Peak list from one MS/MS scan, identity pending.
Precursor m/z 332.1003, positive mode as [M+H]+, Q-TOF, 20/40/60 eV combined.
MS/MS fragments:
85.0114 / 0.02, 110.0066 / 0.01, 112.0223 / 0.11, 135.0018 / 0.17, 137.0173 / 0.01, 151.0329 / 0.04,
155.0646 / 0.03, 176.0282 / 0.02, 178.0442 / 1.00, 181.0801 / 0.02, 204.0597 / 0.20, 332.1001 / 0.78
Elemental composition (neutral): C15H17N5S2
Compound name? 1-[2-(1,3-thiazol-4-yl)ethyl]-4-{thieno[2,3-d]pyrimidin-4-yl}piperazine
Suggested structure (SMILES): c1nc(N2CCN(CCc3cscn3)CC2)c2ccsc2n1
